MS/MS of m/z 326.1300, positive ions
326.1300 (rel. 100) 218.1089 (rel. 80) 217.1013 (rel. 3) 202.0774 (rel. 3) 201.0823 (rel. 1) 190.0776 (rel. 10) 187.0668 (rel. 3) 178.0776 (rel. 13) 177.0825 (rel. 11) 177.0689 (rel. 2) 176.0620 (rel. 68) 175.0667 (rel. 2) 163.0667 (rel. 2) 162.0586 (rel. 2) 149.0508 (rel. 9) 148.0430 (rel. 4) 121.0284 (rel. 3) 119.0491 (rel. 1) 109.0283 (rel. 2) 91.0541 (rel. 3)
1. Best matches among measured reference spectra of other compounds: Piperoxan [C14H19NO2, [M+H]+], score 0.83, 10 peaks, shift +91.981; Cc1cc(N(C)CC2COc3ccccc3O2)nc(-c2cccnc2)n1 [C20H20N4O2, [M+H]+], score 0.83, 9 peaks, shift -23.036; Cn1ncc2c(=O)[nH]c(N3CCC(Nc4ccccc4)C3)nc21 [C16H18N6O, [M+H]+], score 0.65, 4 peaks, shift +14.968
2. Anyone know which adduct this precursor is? [M+H]+
3. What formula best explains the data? C18H16FN3O2
4. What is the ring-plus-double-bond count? 12
5. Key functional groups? benzene ring; pyrimidine; aryl fluoride
6. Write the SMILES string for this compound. CN(CC1COc2ccccc2O1)c1ncnc2ccc(F)cc12
7. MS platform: Orbitrap ID-X
8. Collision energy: merged NCE 20/45/60
